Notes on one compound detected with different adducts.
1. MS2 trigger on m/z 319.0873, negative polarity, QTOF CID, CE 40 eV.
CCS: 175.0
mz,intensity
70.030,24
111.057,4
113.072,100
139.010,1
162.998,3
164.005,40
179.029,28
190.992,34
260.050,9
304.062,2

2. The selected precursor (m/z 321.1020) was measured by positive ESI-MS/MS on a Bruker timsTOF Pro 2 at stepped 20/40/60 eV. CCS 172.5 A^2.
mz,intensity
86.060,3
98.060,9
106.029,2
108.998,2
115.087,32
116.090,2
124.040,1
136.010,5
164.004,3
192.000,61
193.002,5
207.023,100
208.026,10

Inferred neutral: 320.0946 from 319.0873 as [M-H]-, 320.0947 from 321.1020 as [M+H]+
formula: C14H16N4O3S
fragments: from the [M-H]- precursor, 190.992 C8H3N2O2S-, 179.029 C8H7N2OS-, 164.005 C7H4N2OS-, 113.072 C5H9N2O-, 70.030 C3H4NO-
smiles: COc1cccc2sc(NC(=O)N3CCC(C(N)=O)C3)nc12
